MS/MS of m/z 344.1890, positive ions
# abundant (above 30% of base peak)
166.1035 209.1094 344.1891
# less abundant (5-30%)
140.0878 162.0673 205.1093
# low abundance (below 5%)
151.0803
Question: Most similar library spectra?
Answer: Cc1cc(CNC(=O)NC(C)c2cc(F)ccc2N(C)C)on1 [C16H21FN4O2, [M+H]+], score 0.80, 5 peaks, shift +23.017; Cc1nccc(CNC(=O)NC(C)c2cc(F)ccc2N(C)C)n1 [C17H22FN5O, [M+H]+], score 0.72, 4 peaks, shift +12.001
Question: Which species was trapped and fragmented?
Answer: [M+H]+
Question: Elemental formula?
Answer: C18H22FN5O
Question: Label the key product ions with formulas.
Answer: 209.1094 C11H14FN2O+; 205.1093 C10H13N4O+; 166.1035 C10H13FN+; 162.0673 C8H8N3O+; 140.0878 C8H11FN+
Question: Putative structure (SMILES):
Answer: CC(NC(=O)N1CCc2nccnc2C1)c1cc(F)ccc1N(C)C
Question: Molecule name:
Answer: N-{1-[2-(dimethylamino)-5-fluorophenyl]ethyl}-5H,6H,7H,8H-pyrido[3,4-b]pyrazine-6-carboxamide
Question: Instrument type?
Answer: Bruker timsTOF Pro 2
Question: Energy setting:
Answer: 20 eV
Question: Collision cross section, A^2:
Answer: 184.5
